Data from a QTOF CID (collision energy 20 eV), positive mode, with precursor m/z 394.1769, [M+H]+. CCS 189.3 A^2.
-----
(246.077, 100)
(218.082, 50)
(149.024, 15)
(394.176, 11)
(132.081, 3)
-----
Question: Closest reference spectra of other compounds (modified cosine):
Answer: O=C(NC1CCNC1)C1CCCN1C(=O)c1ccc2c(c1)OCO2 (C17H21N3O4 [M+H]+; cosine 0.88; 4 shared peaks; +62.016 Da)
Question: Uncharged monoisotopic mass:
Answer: 393.1689
Question: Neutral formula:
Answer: C22H23N3O4
Question: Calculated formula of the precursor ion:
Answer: C22H24N3O4+
Question: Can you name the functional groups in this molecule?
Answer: amide; secondary amine; benzene ring; pyrrolidine
Question: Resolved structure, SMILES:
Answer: O=C(NCc1ccc2c(c1)CNC2)C1CCCN1C(=O)c1ccc2c(c1)OCO2
